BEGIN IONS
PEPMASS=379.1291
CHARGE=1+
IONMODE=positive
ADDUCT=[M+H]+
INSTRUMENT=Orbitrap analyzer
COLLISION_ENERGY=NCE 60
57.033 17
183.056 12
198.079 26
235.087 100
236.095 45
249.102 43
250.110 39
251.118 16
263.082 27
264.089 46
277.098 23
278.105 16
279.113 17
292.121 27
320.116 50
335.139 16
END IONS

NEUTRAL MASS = 378.1216
FORMULA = C21H18N2O5
CLASS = Alkaloids and derivatives / Camptothecins
NP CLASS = Alkaloids; Tryptophan alkaloids; Pyrroloquinoline alkaloids
SMILES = CCC1(O)C(=O)OCc2c1cc1n(c2=O)Cc2cc3c(OC)cccc3nc2-1
NAME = 9-Methoxycamptothecin
MAIN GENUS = Nothapodytes
